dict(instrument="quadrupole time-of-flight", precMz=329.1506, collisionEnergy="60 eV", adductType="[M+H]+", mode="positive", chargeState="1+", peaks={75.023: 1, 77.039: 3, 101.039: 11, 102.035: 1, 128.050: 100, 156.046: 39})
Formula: C18H20N2O4
Smiles: COCC1(C(=O)O)CCCN(C(=O)c2cccc3cccnc23)C1
